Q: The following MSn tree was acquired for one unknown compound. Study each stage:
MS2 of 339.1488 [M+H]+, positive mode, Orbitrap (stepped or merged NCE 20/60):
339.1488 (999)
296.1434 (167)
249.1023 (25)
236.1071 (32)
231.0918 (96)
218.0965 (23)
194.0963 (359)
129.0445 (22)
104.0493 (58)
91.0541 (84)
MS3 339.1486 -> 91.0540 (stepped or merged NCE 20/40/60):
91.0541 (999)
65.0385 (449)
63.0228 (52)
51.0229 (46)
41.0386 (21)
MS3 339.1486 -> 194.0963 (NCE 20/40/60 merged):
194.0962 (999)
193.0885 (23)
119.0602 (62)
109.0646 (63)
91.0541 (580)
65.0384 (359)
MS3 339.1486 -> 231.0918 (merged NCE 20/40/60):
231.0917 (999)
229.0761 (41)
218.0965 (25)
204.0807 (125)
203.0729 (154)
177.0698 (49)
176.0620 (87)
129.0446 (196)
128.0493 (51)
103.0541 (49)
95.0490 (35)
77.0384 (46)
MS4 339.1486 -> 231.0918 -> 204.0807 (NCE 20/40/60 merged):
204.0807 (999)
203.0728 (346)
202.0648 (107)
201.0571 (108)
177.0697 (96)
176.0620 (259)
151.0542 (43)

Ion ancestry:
C23H19N2O+ -(C16H12N2O)-> C7H7+
C23H19N2O+ -(C7H8O)-> C16H11N2+ -(CHN)-> C15H10N+
Q: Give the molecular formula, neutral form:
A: C23H18N2O
Q: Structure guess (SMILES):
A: Cc1ccc(-n2c(-c3ccccc3)cc(-c3ccccc3)nc2=O)cc1
